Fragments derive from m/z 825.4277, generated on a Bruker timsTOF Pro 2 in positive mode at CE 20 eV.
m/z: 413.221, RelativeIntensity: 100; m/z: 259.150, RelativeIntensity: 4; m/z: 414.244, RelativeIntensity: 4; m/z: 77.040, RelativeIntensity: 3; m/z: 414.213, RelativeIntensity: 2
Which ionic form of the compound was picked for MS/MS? [2M+H]+. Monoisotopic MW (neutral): 412.2111. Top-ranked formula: C22H28N4O4. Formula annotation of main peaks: 77.040 C6H5+. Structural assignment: C1CCCN(C(=O)c2cccc(NC(C)=O)c2C)C1c1nnc(C2CCOCC2)o1.
